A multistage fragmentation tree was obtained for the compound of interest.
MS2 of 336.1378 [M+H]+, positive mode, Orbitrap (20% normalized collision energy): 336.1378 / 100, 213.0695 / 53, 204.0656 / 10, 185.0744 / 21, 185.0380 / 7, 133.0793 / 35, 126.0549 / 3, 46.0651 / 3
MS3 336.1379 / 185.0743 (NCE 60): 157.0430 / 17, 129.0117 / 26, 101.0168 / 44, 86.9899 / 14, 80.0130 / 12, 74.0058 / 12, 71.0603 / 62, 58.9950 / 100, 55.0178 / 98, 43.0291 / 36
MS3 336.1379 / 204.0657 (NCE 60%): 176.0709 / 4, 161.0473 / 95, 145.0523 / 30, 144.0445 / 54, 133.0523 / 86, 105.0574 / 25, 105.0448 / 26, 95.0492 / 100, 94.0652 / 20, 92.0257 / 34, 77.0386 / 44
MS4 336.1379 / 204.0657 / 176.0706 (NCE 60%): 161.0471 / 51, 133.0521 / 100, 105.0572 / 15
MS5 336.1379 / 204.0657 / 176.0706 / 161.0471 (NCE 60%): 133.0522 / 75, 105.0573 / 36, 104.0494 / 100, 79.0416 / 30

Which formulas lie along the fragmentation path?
C16H22N3O3S+, minus C8H9NO2 gives C8H13N2OS+
C16H22N3O3S+, minus C5H12N2S gives C11H10NO3+, minus CO gives C10H10NO2+, minus CH3 gives C9H7NO2+
Q: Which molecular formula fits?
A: C16H21N3O3S
Q: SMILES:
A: CCN=C1SC(C(=O)Nc2ccccc2OC)CC(=O)N1CC
Q: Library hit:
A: 3-ethyl-2-(ethylimino)-N-(2-methoxyphenyl)-4-oxo-1,3-thiazinane-6-carboxamide
